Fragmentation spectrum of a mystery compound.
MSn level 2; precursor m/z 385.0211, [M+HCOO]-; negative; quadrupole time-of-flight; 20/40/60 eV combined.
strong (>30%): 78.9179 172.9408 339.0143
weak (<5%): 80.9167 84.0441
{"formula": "C14H14BrFN2O2", "smiles": "O=C(NC1CN(C(=O)c2cccc(Br)c2F)C1)C1CC1"}
